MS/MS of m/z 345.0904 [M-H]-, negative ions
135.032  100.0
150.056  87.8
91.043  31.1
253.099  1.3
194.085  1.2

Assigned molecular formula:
C17H18N2O4S
Functional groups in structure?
ester, methoxy, sulfonamide, benzene ring, pyridine
Give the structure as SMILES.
COC(=O)c1ccc(S(=O)(=O)NC2(c3ccccc3)CCC2)cn1
Which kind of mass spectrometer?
Bruker timsTOF Pro 2
CE:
40 eV
Collision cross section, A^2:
177.4
